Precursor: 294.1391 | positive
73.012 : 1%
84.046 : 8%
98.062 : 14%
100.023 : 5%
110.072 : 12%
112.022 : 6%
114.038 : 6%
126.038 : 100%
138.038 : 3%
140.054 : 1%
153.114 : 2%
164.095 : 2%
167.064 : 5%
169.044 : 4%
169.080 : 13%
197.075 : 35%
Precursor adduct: [M+H]+. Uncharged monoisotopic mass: 293.1310. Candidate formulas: C13H19N5OS (+2.7 ppm), C12H24ClN3OS (-3.5 ppm), C8H19F4N5S (+7.1 ppm), C15H20ClN3O (+8.0 ppm), C17H21ClFN (-9.7 ppm); 22 CHNOPSFCl formulas within 10 ppm. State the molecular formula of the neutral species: C13H19N5OS. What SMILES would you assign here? c1(CN2CCOC(c3nc(C)cs3)C2)nnc(C)n1C. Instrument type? Bruker timsTOF Pro 2. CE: 40 eV. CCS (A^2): 163.2.
